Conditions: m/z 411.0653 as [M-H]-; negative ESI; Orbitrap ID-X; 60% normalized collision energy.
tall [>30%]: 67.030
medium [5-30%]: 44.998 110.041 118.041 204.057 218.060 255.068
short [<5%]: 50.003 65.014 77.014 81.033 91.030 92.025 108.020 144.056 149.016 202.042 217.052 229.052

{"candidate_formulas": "C15H23Cl2FN4S2 (+0.1 ppm), C14H14F5N4O3P (+0.5 ppm), C20H14ClFN4O3 (-3.1 ppm), C14H17F4N4O2PS (-4.9 ppm); 135 CHNOPSFCl formulas within 5 ppm", "formula": "C20H14ClFN4O3", "precursor_ion": "C20H13ClFN4O3-", "name": "7-(4-CHLOROPHENYL)-3-[(4-FLUOROPHENYL)CARBAMOYL]-4H,7H-PYRAZOLO[1,5-A]PYRIMIDINE-5-CARBOXYLIC ACID", "smiles": "O=C(O)C1=CC(c2ccc(Cl)cc2)n2ncc(C(=O)Nc3ccc(F)cc3)c2N1"}
